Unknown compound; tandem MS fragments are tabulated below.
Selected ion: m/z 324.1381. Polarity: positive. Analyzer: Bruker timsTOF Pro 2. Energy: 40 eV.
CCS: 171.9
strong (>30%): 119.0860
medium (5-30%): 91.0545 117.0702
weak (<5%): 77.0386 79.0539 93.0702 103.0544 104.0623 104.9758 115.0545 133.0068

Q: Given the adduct [M+H]+, what is the neutral mass? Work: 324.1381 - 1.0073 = 323.1308 Da.
Accurate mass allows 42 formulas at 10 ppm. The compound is C15H21N3O3S (+1.4 ppm, 7 rings plus double bonds).
Observed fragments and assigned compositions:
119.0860 C9H11+, loss of C6H11N3O3S
117.0702 C9H9+, loss of C6H13N3O3S
104.0623 C8H8+, loss of C7H14N3O3S
103.0544 C8H7+, loss of C7H15N3O3S
Assigned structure CCc1noc(CN(C)S(=O)(=O)c2c(C)cc(C)cc2C)n1; molecular formula C15H21N3O3S.
